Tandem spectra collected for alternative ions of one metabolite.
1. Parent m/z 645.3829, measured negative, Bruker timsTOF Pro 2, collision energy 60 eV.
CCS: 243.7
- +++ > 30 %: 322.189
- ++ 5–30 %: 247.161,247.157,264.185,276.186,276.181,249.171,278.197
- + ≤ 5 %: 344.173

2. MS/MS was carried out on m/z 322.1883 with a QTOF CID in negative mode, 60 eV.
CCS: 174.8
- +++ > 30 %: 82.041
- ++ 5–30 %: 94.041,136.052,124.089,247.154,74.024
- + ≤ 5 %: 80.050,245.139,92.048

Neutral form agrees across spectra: 323.1951 from 645.3829 as [2M-H]-; 323.1956 from 322.1883 as [M-H]-.
Which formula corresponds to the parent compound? C15H25N5O3
Peak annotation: from the [M-H]- precursor, 136.052 C6H6N3O-; 124.089 C6H10N3-; 94.041 C4H4N3-; 82.041 C3H4N3-; 74.024 C2H4NO2-
Structure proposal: CCCn1[nH]ccc1=NC(=O)CN1CCC(C)(NCC(=O)O)C1
